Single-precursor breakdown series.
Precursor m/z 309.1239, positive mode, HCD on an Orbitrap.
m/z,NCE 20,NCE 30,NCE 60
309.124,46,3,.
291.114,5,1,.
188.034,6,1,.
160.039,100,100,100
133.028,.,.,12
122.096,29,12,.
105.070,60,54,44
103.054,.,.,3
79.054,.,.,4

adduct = [M+H]+
fragments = 160.039 C9H6NO2+, 133.028 C8H5O2+, 122.096 C8H12N+, 105.070 C8H9+
formula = C18H16N2O3
smiles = O=C(CN1C(=O)c2ccccc2C1=O)NCCc1ccccc1
